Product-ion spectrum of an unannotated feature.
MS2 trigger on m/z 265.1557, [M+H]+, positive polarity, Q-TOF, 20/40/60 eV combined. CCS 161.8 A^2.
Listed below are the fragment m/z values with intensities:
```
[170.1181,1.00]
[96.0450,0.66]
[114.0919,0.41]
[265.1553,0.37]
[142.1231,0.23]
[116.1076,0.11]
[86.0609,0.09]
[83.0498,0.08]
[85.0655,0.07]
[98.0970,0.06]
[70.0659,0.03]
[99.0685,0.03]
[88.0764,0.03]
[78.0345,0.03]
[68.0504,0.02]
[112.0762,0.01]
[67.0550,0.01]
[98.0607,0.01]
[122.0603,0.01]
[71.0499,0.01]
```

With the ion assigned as [M+H]+, the free molecule has mass 265.1557 - 1.0073 = 264.1484.
Note: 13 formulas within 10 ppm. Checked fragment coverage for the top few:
C11H21FN2O4 -0.4 ppm, 70%
C14H20N2O3 +3.9 ppm, 93%
C8H21N6O2P +7.8 ppm, 59%
C11H24N2O3S -8.9 ppm, 70%
C9H18F2N6O -9.8 ppm, 58%
Highest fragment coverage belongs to C14H20N2O3, which deviates by +3.9 ppm and has RDBE 6.
Can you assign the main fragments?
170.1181 C9H16NO2+, loss of C5H5NO
142.1231 C8H16NO+, loss of C6H5NO2
116.1076 C6H14NO+, loss of C8H7NO2
114.0919 C6H12NO+, loss of C8H9NO2
96.0450 C5H6NO+, loss of C9H15NO2
86.0609 C4H8NO+, loss of C10H13NO2
83.0498 C5H7O+, loss of C9H14N2O2
Fragment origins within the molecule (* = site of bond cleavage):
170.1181 *C(C)C(=O)N(C)CC1CCCO1
116.1076 *N(C)CC1CCCO1
114.0919 *N(C)CC1CCCO1
96.0450 *Oc1cccnc1
These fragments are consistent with N-methyl-N-{[(2S)-oxolan-2-yl]methyl}-2-(pyridin-3-yloxy)propanamide, C14H20N2O3 (CC(Oc1cccnc1)C(=O)N(C)CC1CCCO1).
